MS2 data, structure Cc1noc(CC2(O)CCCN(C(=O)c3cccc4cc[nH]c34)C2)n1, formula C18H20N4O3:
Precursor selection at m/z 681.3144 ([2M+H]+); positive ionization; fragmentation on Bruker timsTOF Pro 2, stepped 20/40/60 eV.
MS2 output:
(96.080,0.032) (116.049,0.034) (144.041,0.118) (144.046,0.940) (180.112,0.268) (181.110,0.037) (182.117,0.029) (243.113,0.024) (341.162,1.000)
CCS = 252.4
